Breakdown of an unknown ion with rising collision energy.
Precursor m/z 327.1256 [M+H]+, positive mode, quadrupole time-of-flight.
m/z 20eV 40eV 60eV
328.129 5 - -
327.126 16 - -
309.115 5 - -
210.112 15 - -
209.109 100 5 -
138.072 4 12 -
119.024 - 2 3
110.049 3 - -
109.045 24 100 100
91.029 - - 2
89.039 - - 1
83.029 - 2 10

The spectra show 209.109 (C11H14FN2O+) as the strongest signal at low energy, with 109.045 (C7H6F+) taking its place at high energy.
Question: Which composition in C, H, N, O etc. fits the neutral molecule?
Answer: C17H15FN4O2
Question: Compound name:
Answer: 4-cyano-N-{1-[(4-fluorophenyl)methyl]-2-oxopyrrolidin-3-yl}-1H-pyrrole-2-carboxamide
Question: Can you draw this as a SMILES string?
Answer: N#Cc1c[nH]c(C(=O)NC2CCN(Cc3ccc(F)cc3)C2=O)c1
